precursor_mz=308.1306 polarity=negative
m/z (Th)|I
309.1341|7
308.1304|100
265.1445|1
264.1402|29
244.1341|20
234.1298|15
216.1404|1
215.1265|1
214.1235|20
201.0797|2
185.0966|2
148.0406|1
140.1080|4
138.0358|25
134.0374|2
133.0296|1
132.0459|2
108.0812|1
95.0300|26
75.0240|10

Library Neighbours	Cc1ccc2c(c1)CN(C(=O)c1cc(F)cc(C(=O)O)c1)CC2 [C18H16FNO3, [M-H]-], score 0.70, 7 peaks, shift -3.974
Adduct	[M-H]-
Candidate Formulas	C16H20FNO4 (+0.8 ppm), C11H20F5NO3 (+5.0 ppm), C7H19F4N7S (+6.5 ppm), C11H23N3O5S (+6.6 ppm); 30 CHNOPSFCl formulas within 10 ppm
Formula	C16H20FNO4
Precursor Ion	C16H19FNO4-
Fragments	264.1402 C15H19FNO2-; 138.0358 C7H5FNO-; 95.0300 C6H4F-
Name	3-fluoro-4-[3-(hydroxymethyl)-3-propylpyrrolidine-1-carbonyl]benzoic acid
Smiles	CCCC1(CO)CCN(C(=O)c2ccc(C(=O)O)cc2F)C1
Instrument	Bruker timsTOF Pro 2
Collision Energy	20/40/60 eV combined
Ccs	181.8
